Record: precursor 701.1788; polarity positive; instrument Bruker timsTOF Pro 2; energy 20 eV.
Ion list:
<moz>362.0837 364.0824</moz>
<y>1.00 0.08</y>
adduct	[2M+Na]+
formula	C16H18FNO4S
